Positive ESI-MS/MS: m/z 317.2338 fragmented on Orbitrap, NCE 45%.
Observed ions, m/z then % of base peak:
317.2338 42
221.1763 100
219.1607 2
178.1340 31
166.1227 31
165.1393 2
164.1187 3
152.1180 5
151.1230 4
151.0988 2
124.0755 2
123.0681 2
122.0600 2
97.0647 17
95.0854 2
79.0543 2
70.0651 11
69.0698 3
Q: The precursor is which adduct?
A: [M+H]+
Q: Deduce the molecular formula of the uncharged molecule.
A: C18H28N4O
Q: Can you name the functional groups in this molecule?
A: amide; aniline nitrogen; piperazine; pyrimidine
Q: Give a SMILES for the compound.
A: Cc1cc(N2CCN(C(=O)C3CC3(C)C)CC2)nc(C(C)C)n1
